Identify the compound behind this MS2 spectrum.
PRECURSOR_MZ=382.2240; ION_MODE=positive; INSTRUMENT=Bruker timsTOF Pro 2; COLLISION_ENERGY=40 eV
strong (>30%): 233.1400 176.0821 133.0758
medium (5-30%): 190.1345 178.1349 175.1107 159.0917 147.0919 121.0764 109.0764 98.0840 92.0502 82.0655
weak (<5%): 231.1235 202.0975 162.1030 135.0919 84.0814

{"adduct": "[M+H]+", "neutral_mass": "381.2165", "precursor_ion": "C21H28N5O2+", "fragments": "233.1400 C12H17N4O+, 190.1345 C11H16N3+, 176.0821 C9H10N3O+, 133.0758 C8H9N2+, 121.0764 C7H9N2+", "formula": "C21H27N5O2", "rdbe": "11", "groups": "alcohol, tertiary amine, aniline nitrogen, urea, benzene ring, pyridine, piperazine", "smiles": "CN1CCN(c2ncccc2CNC(=O)NC2c3ccccc3CC2O)CC1"}
